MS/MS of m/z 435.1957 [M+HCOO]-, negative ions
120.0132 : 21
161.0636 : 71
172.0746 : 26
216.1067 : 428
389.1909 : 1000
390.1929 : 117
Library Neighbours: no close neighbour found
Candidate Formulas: C21H30N2O3S (-0.6 ppm), C18H31ClF4O2 (+6.7 ppm), C21H30F4S (-7.5 ppm); 80 CHNOPSFCl formulas within 10 ppm
Formula: C21H30N2O3S
Fragments: 389.1909 C21H29N2O3S-; 216.1067 C10H18NO2S-; 161.0636 C7H13O2S-
Neutral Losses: CH2O2 (formic acid from the adduct) to 389.1909
Rdbe: 8
Smiles: O=C(NC1CC1)c1ccc(CN(C2CC2)S(=O)(=O)CC2CCCCC2)cc1
Instrument: Bruker timsTOF Pro 2
Collision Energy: stepped 20/40/60 eV
Ccs: 199.5
